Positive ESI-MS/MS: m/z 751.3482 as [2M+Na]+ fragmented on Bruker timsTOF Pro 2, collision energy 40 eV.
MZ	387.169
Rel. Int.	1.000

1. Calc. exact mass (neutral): 364.1787
2. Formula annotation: C22H24N2O3
3. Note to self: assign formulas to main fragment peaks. 387.169 C22H24N2NaO3+
